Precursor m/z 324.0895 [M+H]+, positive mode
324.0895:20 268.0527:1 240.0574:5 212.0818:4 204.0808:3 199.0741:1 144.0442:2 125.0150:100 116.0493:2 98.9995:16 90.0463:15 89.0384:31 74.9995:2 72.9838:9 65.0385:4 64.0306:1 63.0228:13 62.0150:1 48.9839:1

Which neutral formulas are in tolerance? C18H14ClN3O (-1.0 ppm), C9H18N5O4PS (+1.6 ppm), C11H13F4N5S (-1.7 ppm); 29 CHNOPSFCl formulas within 5 ppm. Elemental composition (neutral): C18H14ClN3O. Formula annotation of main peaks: 125.0150 C7H6Cl+; 90.0463 C7H6+; 89.0384 C7H5+. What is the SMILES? Cc1nnc(-c2cc3ccccc3n2Cc2ccccc2Cl)o1. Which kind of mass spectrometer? Orbitrap ID-X, MSn scans merged into one pseudo-MS2. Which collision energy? merged NCE 20/30/40/60.
